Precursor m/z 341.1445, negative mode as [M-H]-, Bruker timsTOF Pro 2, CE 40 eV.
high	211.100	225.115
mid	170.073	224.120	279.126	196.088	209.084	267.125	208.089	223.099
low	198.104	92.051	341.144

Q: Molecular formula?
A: C18H22N4OS
Q: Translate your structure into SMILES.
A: OC1(CNc2nc(-c3ccccn3)nc3c2CCC3)CCSCC1
